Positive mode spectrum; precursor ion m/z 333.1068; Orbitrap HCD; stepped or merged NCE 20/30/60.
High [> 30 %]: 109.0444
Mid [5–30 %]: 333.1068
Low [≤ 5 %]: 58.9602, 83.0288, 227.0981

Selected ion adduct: [M+H]+. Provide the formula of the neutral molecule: C17H17FN2O2S. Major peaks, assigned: 109.0444 C7H6F+. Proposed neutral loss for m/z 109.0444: C10H12N2O2S. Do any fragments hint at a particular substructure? 109.0444 = fluorobenzyl. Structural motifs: sulfone; benzene ring; imidazole; aryl fluoride. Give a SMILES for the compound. CCCS(=O)(=O)c1nc2ccccc2n1Cc1ccccc1F.
